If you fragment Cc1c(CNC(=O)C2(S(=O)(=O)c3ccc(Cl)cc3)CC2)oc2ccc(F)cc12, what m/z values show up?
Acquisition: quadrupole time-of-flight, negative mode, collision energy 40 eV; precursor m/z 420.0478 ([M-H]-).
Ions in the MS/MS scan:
Product m/z Height      label
-----------------------------------
121.0464    50          C8H6F-
126.0112    95
149.0409    91          C9H6FO-
174.9623    100         C6H4ClO2S-
194.0381    66
201.0716    23
203.0881    50
218.0375    24
